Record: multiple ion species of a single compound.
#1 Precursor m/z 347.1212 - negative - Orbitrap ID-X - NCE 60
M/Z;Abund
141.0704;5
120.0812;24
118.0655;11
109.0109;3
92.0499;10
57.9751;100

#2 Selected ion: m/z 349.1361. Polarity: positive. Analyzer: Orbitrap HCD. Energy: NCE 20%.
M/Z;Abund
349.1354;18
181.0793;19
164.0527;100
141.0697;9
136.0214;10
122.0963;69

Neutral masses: 348.1285 from 347.1212 as [M-H]-; 348.1288 from 349.1361 as [M+H]+.
From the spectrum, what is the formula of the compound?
C21H20N2OS
Assign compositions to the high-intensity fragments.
from the [M-H]- precursor, 141.0704 C11H9-, 120.0812 C8H10N-, 118.0655 C8H8N-, 92.0499 C6H6N-, 57.9751 CNS-
Structure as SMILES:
CCN(C(=S)NC(=O)Cc1cccc2ccccc12)c1ccccc1
